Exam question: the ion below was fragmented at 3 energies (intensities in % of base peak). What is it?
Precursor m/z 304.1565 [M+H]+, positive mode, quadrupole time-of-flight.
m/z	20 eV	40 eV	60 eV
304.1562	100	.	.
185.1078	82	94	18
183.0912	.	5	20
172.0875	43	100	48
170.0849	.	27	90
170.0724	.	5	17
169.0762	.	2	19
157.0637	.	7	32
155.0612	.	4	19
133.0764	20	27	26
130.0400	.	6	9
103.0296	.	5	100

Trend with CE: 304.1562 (C18H18N5+) dominant early, 103.0296 (C6H3N2+) dominant late.
fragments: 185.1078 C12H13N2+, 183.0912 C12H11N2+, 172.0875 C10H10N3+, 170.0849 C11H10N2+, 170.0724 C10H8N3+, 169.0762 C11H9N2+, 157.0637 C9H7N3+, 155.0612 C10H7N2+
formula: C18H17N5
smiles: Cc1ccc2[nH]c(C3CCCN3c3ccc(C#N)cn3)nc2c1
